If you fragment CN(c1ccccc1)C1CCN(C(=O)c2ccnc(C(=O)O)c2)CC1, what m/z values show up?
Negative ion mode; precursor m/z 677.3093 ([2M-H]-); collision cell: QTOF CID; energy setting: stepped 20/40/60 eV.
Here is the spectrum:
m/z|Relative|label
106.064|59|
122.024|135|C6H4NO2-
266.168|164|C17H20N3-
338.151|1000|C19H20N3O3-
Ion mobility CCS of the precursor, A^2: 267.7
